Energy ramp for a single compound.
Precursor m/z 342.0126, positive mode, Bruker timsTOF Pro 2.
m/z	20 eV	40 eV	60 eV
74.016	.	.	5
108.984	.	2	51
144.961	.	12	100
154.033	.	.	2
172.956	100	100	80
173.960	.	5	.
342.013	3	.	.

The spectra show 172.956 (C7H3Cl2O+) as the strongest signal at low energy, with 144.961 (C6H3Cl2+) taking its place at high energy.
Precursor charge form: [M+H]+. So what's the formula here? C15H13Cl2NO2S. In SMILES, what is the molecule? COc1cc(SC)ccc1NC(=O)c1c(Cl)cccc1Cl.
